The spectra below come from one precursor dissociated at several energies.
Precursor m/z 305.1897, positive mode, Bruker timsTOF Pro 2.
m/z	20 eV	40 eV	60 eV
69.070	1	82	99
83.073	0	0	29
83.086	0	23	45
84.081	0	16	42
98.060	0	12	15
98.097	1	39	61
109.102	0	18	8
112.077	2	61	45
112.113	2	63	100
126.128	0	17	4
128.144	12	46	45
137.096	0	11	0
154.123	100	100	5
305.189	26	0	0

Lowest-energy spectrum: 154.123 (C9H16NO+) on top. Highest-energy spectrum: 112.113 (C7H14N+) on top.
- By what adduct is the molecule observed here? [M+H]+
- Dominant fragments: 154.123 C9H16NO+, 137.096 C9H13O+, 128.144 C8H18N+, 126.128 C8H16N+, 112.113 C7H14N+, 112.077 C6H10NO+, 109.102 C8H13+, 98.097 C6H12N+
- Formula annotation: C14H28N2O3S
- Tentative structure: CCS(=O)(=O)CC(C)NC(=O)N1CCC(C(C)C)CC1
